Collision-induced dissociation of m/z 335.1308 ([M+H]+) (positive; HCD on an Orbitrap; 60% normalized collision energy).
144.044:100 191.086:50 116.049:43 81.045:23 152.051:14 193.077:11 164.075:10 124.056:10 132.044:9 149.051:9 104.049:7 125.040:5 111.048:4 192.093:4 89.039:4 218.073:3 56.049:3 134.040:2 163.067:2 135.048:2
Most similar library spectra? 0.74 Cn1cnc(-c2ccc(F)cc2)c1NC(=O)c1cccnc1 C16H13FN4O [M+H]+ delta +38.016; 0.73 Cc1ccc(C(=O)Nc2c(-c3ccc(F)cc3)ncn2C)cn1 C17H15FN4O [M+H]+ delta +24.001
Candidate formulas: C21H19ClN2 (-0.5 ppm), C19H15FN4O (+1.6 ppm), C15H20F2O6 (+2.2 ppm), C8H24Cl2N8S (+4.1 ppm), C11H19F5N4S (-4.6 ppm); 35 CHNOPSFCl formulas within 5 ppm
Composition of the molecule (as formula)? C19H15FN4O
Label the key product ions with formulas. 144.044 C9H6NO+, 116.049 C8H6N+, 81.045 C4H5N2+
2D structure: Cc1c(C#N)cccc1C(=O)Nc1ccc(-n2ccnc2C)c(F)c1
